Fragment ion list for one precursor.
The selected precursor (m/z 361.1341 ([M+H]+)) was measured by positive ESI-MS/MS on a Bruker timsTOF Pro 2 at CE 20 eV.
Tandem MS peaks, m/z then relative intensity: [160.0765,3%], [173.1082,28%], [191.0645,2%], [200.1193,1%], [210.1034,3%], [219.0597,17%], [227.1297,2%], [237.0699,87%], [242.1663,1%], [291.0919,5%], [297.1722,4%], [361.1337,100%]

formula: C17H20N4O3S
rdbe: 10
groups: benzene ring; imidazole
smiles: CCCc1nc(CS(=O)(=O)c2nccn2-c2cc(C)cc(C)c2)no1
name: 3-({[1-(3,5-dimethylphenyl)-1H-imidazol-2-yl]sulfonyl}methyl)-5-propyl-1,2,4-oxadiazole
